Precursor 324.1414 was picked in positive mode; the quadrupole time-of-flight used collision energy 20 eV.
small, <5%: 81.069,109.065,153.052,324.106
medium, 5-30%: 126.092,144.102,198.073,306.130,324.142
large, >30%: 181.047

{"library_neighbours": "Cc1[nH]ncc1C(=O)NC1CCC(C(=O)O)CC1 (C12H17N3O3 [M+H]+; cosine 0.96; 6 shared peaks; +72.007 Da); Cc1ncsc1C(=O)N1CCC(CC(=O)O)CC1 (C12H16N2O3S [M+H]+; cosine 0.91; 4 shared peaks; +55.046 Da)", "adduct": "[M+H]+", "formula": "C17H19F2NO3", "fragments": "306.130 C17H18F2NO2+; 198.073 C10H10F2NO+; 181.047 C10H7F2O+; 144.102 C7H14NO2+; 126.092 C7H12NO+", "smiles": "O=C(O)C1CCC(NC(=O)C2CC2c2c(F)cccc2F)CC1"}
